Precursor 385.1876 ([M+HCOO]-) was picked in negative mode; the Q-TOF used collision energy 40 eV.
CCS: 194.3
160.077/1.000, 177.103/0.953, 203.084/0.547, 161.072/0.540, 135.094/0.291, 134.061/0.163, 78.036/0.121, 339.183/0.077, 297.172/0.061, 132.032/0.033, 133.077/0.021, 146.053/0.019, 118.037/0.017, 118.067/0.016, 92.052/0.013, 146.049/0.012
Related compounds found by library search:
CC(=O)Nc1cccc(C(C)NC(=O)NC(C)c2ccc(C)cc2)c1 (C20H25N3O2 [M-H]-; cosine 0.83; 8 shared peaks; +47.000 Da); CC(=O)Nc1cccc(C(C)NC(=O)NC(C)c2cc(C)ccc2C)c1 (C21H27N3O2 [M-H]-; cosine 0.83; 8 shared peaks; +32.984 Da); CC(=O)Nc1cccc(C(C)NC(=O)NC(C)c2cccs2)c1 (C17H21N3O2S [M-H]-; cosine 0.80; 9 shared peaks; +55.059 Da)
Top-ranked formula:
C19H24N4O2
Assign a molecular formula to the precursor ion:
C20H25N4O4-
Q: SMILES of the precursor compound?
CCC(NC(=O)NC(C)c1cccc(NC(C)=O)c1)c1ccncc1
